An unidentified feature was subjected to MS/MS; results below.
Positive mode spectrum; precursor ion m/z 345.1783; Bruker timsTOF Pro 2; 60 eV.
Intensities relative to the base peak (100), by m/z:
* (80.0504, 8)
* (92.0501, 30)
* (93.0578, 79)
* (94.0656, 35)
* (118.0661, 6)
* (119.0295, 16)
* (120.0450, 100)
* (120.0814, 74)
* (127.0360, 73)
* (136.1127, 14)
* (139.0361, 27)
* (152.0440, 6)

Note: [M+H]+ assumed; M = 345.1783 - 1.0073 = 344.1710 Da.
formula_candidates=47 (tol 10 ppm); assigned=C20H22F2N2O; error=+2.9 ppm; rdbe=10
What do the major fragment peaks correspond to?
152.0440 C9H6F2+, loss of C11H17N2O
139.0361 C8H5F2+, loss of C12H18N2O
127.0360 C7H5F2+, loss of C13H18N2O
120.0450 C7H6NO+, loss of C13H17F2N
119.0295 C8H4F+, loss of C12H19FN2O
94.0656 C6H8N+, loss of C14H15F2NO
93.0578 C6H7N+, loss of C14H16F2NO
Cleavage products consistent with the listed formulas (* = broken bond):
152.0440 *C1(c2ccc(F)cc2F)CC1
120.0450 *C(=O)C(*)c1ccncc1
94.0656 *C(*)c1ccncc1
93.0578 *C(*)c1ccncc1
It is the C20H22F2N2O compound drawn as CC(C)C(C(=O)NCC1(c2ccc(F)cc2F)CC1)c1ccncc1.
